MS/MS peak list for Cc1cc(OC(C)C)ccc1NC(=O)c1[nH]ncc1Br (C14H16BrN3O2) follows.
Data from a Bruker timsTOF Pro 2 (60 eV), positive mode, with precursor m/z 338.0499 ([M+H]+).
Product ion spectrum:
strong (>30%): 172.9352
medium (5-30%): 109.0528 116.9340 117.9292 123.0682 124.0758
weak (<5%): 107.0497 122.0604 170.0610
